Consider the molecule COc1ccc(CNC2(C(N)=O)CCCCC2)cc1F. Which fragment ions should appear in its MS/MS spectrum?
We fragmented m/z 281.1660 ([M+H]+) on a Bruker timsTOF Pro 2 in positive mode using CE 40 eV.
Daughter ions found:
Moderate, 5-30%: 77.039 [C6H5+],105.034
Major, 30-100%: 139.056 [C8H8FO+]
CCS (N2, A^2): 167.3
